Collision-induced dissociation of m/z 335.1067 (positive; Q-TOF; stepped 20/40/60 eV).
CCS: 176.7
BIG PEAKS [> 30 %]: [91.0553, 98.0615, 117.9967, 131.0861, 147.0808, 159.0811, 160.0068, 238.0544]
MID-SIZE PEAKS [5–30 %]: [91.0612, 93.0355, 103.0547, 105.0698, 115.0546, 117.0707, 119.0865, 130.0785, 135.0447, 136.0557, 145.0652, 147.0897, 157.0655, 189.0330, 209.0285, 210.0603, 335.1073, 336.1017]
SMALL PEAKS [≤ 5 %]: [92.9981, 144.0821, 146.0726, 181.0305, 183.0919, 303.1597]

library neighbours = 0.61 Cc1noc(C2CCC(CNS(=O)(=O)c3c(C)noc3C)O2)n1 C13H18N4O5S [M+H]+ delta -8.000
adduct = [M+H-H2O]+
candidate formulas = C16H20N2O5S (+2.0 ppm), C17H21FN2OS2 (+5.8 ppm), C14H19F3N2O3S (+8.9 ppm); 102 CHNOPSFCl formulas within 10 ppm
formula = C16H20N2O5S
fragments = 238.0544 C11H12NO3S+; 159.0811 C11H11O+; 131.0861 C10H11+
groups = carboxylic acid, sulfonamide, benzene ring
smiles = Cc1ccc(CC(CNS(=O)(=O)c2c(C)noc2C)C(=O)O)cc1
